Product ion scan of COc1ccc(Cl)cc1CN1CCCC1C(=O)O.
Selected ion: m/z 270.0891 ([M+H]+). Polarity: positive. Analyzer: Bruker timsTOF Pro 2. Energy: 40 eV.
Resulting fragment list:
strong (>30%): 125.0162 [C7H6Cl+]
medium (5-30%): 89.0399 [C7H5+] 91.0555 [C7H7+] 127.0317 [C7H8Cl+] 155.0268 [C8H8ClO+]
weak (<5%): 99.0005 [C5H4Cl+] 153.0220
